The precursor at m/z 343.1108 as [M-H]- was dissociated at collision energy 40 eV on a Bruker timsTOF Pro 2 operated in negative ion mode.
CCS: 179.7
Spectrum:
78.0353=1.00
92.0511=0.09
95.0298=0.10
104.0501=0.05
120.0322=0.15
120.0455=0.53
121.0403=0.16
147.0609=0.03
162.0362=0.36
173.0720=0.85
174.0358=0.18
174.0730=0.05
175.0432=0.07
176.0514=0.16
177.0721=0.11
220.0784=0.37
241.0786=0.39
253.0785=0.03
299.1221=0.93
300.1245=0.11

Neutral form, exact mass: 344.1172. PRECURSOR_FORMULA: C18H16FN2O4-. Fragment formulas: 299.1221 C17H16FN2O2-; 241.0786 C14H10FN2O-; 220.0784 C12H11FNO2-; 174.0358 C10H5FNO-; 173.0720 C10H9N2O-; 162.0362 C9H5FNO-; 121.0403 C6H5N2O-; 78.0353 C5H4N-. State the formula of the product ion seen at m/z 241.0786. C14H10FN2O-. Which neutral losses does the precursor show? CO2 (carbon dioxide) to 299.1221. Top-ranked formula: C18H17FN2O4. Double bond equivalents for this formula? 11. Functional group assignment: carboxylic acid, amide, benzene ring, pyridine, aryl fluoride. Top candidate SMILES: O=C(NC1(c2cccc(F)c2)CCOCC1)c1ccnc(C(=O)O)c1.
